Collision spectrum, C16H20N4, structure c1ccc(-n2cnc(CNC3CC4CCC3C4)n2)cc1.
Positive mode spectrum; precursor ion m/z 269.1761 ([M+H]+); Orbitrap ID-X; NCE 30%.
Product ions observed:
dominant | 95.0855 [C7H11+] 158.0712 [C9H8N3+] 175.0979 [C9H11N4+] 269.1763 [C16H21N4+]
intermediate | 67.0542 [C5H7+]
minor | 124.1121 [C8H14N+] 146.0713 [C8H8N3+]
